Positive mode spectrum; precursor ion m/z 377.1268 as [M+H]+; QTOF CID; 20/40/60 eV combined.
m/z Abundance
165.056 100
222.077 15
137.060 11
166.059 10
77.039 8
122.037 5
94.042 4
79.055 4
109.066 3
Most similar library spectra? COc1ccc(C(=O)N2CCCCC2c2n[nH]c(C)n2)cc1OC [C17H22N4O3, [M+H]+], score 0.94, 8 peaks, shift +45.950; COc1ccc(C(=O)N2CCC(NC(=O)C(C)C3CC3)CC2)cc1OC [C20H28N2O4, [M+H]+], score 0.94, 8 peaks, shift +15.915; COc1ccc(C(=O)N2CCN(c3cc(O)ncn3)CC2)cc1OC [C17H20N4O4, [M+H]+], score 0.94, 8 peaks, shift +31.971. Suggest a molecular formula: C19H21ClN2O4. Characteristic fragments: 77.039 = phenyl. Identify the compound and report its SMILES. COc1ccc(C(=O)NCC(=O)NCc2cc(Cl)ccc2C)cc1OC. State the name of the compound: N-[(5-chloro-2-methylphenyl)methyl]-2-[(3,4-dimethoxyphenyl)formamido]acetamide.
